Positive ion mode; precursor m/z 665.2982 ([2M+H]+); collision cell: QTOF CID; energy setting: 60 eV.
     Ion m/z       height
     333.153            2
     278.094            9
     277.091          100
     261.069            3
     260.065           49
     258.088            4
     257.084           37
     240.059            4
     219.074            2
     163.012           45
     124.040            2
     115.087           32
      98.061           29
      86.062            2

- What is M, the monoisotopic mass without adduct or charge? 332.1460
- So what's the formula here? C14H19F3N4O2
- Report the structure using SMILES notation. CC(C)(C)n1ncc(C(=O)N2CCC(C(N)=O)C2)c1C(F)(F)F
